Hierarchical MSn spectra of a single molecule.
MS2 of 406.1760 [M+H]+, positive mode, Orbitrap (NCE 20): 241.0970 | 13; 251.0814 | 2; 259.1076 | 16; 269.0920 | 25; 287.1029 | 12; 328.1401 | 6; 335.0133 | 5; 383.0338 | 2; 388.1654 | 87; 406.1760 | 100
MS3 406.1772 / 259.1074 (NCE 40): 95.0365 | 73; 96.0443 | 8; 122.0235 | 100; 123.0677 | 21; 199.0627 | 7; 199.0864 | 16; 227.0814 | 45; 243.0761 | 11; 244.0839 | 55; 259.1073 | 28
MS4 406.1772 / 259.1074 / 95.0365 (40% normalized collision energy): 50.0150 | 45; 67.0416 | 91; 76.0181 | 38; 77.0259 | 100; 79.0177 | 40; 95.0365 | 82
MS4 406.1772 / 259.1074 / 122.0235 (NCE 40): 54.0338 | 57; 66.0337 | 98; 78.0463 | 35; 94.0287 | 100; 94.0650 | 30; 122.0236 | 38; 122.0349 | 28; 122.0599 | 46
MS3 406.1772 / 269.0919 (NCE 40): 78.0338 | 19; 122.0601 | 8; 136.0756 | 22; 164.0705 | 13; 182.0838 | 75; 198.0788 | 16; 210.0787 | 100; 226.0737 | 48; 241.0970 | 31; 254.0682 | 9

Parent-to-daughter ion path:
C23H24N3O4+, minus C8H11NO gives C15H13N2O3+
Question: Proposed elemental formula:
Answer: C23H23N3O4
Question: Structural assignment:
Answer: c1cc(C)cc(NC(=O)c2ccc(C(=O)Nc3cc(C)ccc3OC)cn2)c1OC
